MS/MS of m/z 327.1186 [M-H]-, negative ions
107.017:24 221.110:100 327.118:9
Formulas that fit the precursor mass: C15H21FN2O3S (+0.6 ppm), C9H21ClN6O5 (-1.0 ppm), C11H21FN2O8 (-7.1 ppm), C15H16N6O3 (-7.7 ppm), C14H24Cl2F2N2 (-7.9 ppm); 58 CHNOPSFCl formulas within 10 ppm. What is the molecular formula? C15H21FN2O3S. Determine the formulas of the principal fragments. 221.110 C12H14FN2O-; 107.017 C3H7O2S-. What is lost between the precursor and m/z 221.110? C3H6O2S. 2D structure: CCCS(=O)(=O)N1CCCC1C(=O)NCc1ccc(F)cc1. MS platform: Bruker timsTOF Pro 2. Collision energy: 20 eV. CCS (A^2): 173.8.
